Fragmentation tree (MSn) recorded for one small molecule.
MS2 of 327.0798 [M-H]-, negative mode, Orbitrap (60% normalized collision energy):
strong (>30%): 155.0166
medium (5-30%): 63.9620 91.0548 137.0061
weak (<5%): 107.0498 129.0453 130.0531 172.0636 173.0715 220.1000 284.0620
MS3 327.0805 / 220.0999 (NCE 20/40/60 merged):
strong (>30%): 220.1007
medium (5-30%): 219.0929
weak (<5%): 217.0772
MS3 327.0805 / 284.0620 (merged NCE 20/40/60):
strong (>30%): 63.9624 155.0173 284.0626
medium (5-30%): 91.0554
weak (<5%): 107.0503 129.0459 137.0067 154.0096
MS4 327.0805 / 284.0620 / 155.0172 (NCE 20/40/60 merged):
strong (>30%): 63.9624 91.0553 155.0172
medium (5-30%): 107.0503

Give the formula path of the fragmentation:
C17H15N2O3S-, minus C2H3O gives C15H12N2O2S-, minus C8H5N2 gives C7H7O2S-
Question: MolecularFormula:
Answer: C17H16N2O3S
Question: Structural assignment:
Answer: Cc1ncc(-c2ccc(NS(=O)(=O)c3ccccc3C)cc2)o1
